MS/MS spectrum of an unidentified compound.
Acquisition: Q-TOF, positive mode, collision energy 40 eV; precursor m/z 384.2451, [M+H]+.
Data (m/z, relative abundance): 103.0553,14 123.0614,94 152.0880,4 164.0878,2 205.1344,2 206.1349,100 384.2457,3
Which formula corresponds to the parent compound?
C23H30FN3O
Which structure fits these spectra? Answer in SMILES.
CN(C)C(=O)Cc1ccc(NC2CCN(CCc3ccc(F)cc3)CC2)cc1
